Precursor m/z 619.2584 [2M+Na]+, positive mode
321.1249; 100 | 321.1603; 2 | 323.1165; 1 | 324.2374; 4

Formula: C14H22N2O3S
Instrument: Bruker timsTOF Pro 2
Collision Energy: 60 eV
Ccs: 250.0
